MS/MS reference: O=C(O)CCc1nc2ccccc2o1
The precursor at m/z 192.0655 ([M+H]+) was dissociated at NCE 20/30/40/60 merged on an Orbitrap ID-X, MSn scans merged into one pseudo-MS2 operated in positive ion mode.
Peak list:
    51.0229[8]
    55.0178[4]
    63.0229[4]
    64.0307[3]
    65.0385[32]
    77.0385[6]
    91.0541[5]
    93.0334[7]
    95.0491[14]
    104.0494[17]
    111.0440[8]
    117.0572[5]
    132.0444[50]
    146.0600[78]
    174.0551[100]
    192.0656[15]
